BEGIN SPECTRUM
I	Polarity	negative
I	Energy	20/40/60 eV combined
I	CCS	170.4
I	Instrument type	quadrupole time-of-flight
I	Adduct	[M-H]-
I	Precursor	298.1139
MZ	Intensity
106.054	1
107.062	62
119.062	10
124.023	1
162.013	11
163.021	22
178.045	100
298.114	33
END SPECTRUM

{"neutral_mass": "299.1205", "formula": "C15H17N5S", "precursor_ion": "C15H16N5S-", "fragments": "178.045 C8H8N3S-, 163.021 C7H5N3S-, 162.013 C7H4N3S-, 119.062 C7H7N2-, 107.062 C6H7N2-", "groups": "pyrrolidine, thiophene, pyrazole, pyrimidine", "smiles": "CCc1cc2c(N3CCCC3c3ccn[nH]3)ncnc2s1"}
